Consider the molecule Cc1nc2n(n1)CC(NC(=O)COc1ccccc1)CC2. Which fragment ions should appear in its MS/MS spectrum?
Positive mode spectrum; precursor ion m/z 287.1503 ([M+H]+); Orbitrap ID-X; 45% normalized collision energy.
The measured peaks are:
56.049	4
79.054	4
95.060	4
97.063	22
98.060	8
107.049	10
110.071	25
134.071	23
135.079	17
136.087	100
151.098	35
287.151	6
